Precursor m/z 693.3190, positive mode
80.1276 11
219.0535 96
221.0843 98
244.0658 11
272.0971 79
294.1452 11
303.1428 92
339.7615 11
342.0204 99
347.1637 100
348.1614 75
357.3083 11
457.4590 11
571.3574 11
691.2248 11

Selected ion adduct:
[2M+H]+
Molecular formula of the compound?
C18H23ClN4O
Q: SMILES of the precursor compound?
CN(CCO)C1CCN(c2ccc(-c3ccccc3Cl)nn2)CC1
Instrument:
Bruker timsTOF Pro 2
Energy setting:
60 eV
CCS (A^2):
238.7
